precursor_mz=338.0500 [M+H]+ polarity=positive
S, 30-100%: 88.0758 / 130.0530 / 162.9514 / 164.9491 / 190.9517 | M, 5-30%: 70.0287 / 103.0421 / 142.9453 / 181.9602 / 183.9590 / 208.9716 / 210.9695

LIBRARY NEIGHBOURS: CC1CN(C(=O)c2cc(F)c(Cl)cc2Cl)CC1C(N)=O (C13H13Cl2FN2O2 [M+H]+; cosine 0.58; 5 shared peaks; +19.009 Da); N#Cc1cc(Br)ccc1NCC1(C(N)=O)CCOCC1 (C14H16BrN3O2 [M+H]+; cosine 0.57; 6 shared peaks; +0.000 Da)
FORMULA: C14H16BrN3O2
FRAGMENTS: 208.9716 C8H6BrN2+; 181.9602 C7H5BrN+; 130.0530 C8H6N2+; 103.0421 C7H5N+; 88.0758 C4H10NO+
SMILES: N#Cc1cc(Br)ccc1NCCC(=O)N1CCOCC1
NAME: 5-bromo-2-{[3-(morpholin-4-yl)-3-oxopropyl]amino}benzonitrile
INSTRUMENT: Bruker timsTOF Pro 2
COLLISION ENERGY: 60 eV
CCS: 169.7
